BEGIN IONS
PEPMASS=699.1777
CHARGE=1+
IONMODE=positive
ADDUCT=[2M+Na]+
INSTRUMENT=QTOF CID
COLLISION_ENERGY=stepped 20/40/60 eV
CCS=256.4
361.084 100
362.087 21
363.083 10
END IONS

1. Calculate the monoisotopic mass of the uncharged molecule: 338.0936
2. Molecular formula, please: C15H18N2O5S
